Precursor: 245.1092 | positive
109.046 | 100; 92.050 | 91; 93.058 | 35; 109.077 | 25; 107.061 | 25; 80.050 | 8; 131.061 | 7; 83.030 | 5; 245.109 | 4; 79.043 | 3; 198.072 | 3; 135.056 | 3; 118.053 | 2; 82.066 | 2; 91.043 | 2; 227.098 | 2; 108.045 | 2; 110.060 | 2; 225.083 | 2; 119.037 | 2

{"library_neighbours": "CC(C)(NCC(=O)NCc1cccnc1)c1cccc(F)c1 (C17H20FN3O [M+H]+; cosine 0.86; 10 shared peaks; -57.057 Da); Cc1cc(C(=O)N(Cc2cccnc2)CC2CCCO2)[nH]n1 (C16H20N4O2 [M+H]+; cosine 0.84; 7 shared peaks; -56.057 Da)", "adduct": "[M+H]+", "neutral_mass": "244.1012", "candidate_formulas": "C11H14F2N2O2 (-1.7 ppm), C14H13FN2O (+3.0 ppm), C14H16N2S (-6.1 ppm), C8H15F3N2O3 (-6.4 ppm), C7H10F2N8 (+9.3 ppm); 14 CHNOPSFCl formulas within 10 ppm", "formula": "C14H13FN2O", "fragments": "109.046 C7H6F+", "diagnostic_ions": "109.046 = fluorobenzyl", "name": "2-(4-fluorophenyl)-N-[(pyridin-3-yl)methyl]acetamide", "smiles": "Fc1ccc(CC(=O)NCc2cccnc2)cc1", "instrument": "Bruker timsTOF Pro 2", "collision_energy": "40 eV", "ccs": "159.1"}
